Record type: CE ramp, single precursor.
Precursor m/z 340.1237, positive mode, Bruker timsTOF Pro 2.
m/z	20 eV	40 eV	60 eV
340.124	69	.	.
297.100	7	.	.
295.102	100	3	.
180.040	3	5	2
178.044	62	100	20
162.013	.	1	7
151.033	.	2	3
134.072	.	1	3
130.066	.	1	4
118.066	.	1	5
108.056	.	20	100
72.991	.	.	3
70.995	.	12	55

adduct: [M+H]+
formula: C17H17N5OS
smiles: C(N)(=O)C1Cc2ccccc2N1Cc1csc(-c2cnn(C)c2)n1
